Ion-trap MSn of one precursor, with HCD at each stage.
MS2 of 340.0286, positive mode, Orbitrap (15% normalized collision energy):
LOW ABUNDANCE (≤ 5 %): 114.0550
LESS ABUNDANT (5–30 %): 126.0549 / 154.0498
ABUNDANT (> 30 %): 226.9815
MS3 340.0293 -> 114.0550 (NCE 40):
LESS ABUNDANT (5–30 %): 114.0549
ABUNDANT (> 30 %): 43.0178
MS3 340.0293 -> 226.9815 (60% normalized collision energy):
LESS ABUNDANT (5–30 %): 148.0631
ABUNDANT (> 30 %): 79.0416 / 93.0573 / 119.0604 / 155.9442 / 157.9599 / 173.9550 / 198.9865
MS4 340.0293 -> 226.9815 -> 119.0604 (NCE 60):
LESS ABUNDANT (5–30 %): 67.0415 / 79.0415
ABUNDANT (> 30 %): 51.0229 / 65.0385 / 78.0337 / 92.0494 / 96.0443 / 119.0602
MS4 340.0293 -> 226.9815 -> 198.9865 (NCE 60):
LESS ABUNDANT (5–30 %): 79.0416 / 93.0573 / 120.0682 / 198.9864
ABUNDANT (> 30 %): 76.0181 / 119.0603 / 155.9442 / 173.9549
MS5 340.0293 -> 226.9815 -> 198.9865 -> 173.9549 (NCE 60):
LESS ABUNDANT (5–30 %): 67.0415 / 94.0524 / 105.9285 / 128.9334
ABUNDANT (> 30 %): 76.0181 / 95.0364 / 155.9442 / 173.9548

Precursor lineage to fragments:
C13H15BrN3O3+ -(C8H7BrN2O)-> C5H8NO2+
C13H15BrN3O3+ -(C5H7NO2)-> C8H8BrN2O+ -(CHBrO)-> C7H7N2+
C13H15BrN3O3+ -(C5H7NO2)-> C8H8BrN2O+ -(CO)-> C7H8BrN2+
1. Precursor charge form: [M+H]+
2. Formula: C13H14BrN3O3
3. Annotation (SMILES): Cc1cc(COCC(=O)N(C)c2ccc(Br)cn2)no1
